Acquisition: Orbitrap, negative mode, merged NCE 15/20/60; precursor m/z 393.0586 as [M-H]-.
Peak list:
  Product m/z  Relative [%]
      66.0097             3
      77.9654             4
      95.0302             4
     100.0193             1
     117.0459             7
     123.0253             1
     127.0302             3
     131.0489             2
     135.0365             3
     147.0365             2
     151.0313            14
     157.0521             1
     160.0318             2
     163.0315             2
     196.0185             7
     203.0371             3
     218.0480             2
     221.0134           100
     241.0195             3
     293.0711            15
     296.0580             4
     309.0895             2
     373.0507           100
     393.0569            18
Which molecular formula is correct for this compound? C15H12F2N6O3S
Please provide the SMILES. Nc1nc(Nc2ccc(S(N)(=O)=O)cc2)nn1C(=O)c1c(F)cccc1F
